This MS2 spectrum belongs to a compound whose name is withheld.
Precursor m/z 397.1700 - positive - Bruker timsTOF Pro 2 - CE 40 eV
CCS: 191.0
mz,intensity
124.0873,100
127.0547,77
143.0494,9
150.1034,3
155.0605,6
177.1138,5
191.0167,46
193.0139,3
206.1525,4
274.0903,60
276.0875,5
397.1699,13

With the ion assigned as [M+H]+, the free molecule has mass 397.1700 - 1.0073 = 396.1627.
Formula: C21H24N4O2S, +1.8 ppm, RDBE 12 (one of 117 candidates at 10 ppm).
Working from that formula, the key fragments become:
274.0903 C15H16NO2S+, loss of C6H9N3
191.0167 C10H7O2S+, loss of C11H18N4
177.1138 C9H13N4+, loss of C12H12O2S
150.1034 C8H12N3+, loss of C13H13NO2S
127.0547 C10H7+, loss of C11H18N4O2S
124.0873 C6H10N3+, loss of C15H15NO2S
Which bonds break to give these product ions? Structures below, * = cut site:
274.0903 *C1CCCCN1S(=O)(=O)c1cccc2ccccc12
191.0167 *S(=O)(=O)c1cccc2ccccc12
150.1034 *CC(*)c1nnc2n1CCCC2
127.0547 *c1cccc2ccccc12
Structure: O=S(=O)(c1cccc2ccccc12)N1CCCCC1c1nnc2n1CCCC2 (C21H24N4O2S).
